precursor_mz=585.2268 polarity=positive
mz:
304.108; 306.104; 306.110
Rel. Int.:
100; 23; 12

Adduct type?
[2M+Na]+
Molecular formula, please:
C15H20ClNO2
Instrument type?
Bruker timsTOF Pro 2
CE:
40 eV
Collision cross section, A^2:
251.0
